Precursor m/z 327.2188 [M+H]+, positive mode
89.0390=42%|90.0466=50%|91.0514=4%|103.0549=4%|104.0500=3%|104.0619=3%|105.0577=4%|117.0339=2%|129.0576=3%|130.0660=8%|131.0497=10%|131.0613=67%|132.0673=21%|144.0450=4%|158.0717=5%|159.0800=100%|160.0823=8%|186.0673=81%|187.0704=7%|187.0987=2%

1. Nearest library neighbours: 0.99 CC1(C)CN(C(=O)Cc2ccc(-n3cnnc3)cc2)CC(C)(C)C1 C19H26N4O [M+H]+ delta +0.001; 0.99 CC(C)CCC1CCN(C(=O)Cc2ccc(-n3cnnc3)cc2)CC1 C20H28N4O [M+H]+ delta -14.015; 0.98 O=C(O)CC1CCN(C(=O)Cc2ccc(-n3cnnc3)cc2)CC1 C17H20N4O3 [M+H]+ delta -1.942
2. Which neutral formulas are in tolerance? C19H26N4O (+2.6 ppm), C14H26F4N4 (+6.6 ppm), C12H23FN10 (+7.4 ppm); 20 CHNOPSFCl formulas within 10 ppm
3. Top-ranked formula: C19H26N4O
4. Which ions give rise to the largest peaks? 186.0673 C10H8N3O+; 159.0800 C11H11O+; 90.0466 C7H6+
5. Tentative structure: CC(C)C1CCCN(C(=O)Cc2ccc(-n3cnnc3)cc2)CC1
6. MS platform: Bruker timsTOF Pro 2
7. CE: 60 eV
8. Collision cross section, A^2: 196.4
